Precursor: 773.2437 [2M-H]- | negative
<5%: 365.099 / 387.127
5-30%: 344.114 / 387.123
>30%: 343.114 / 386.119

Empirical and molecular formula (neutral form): C19H21N3O4S
Molecular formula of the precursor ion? C38H41N6O8S2-
Instrument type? Bruker timsTOF Pro 2
Collision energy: 40 eV
Collision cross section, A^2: 248.1
